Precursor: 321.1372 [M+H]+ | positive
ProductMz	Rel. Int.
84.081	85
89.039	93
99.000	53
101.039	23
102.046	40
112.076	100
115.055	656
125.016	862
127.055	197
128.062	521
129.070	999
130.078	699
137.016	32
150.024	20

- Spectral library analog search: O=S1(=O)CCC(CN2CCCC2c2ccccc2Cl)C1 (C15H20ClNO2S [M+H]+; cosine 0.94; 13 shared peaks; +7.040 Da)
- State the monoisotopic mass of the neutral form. 320.1292
- Candidate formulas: C17H21ClN2O2 (+2.4 ppm), C10H23F3N4S2 (-5.3 ppm), C11H21F4N2O2P (+7.0 ppm), C20H17FN2O (-8.0 ppm); 48 CHNOPSFCl formulas within 10 ppm
- Composition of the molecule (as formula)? C17H21ClN2O2
- What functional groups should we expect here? amide, lactam, benzene ring, aryl chloride
- SMILES: CN1CCC(C)(C(=O)NC2CC(c3cccc(Cl)c3)C2)C1=O
- Which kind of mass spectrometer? Bruker timsTOF Pro 2
- Energy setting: 60 eV
